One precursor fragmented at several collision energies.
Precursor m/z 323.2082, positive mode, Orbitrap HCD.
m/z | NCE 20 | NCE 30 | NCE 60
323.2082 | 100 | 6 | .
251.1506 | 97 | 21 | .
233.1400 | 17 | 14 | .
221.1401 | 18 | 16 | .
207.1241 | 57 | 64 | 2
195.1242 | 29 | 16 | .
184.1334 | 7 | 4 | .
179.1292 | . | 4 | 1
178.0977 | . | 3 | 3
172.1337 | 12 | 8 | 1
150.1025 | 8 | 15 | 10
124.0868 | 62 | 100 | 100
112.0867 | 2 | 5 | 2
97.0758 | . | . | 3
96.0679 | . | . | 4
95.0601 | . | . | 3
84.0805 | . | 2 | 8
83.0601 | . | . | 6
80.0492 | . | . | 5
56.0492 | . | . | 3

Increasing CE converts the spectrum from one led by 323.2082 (C16H27N4O3+) to one led by 124.0868 (C6H10N3+).
By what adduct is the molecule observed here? [M+H]+. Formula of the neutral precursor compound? C16H26N4O3. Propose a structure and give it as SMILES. Cc1cc(N2CCC(N3CC(CO)OC(C)(C)C3)C2=O)n(C)n1.
